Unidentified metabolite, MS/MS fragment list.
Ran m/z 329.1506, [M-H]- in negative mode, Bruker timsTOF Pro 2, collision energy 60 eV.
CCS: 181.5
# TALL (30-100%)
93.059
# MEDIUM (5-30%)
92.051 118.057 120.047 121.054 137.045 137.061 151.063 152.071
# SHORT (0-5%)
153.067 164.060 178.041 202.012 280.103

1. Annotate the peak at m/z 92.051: C6H6N-
2. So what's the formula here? C18H22N2O4
3. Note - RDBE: 9
4. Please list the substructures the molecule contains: ester, amide, methoxy, benzene ring
5. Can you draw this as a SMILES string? COC(=O)c1[nH]c(C)c(C(=O)NCCc2ccccc2OC)c1C
6. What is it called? methyl 4-{[2-(2-methoxyphenyl)ethyl]carbamoyl}-3,5-dimethyl-1H-pyrrole-2-carboxylate
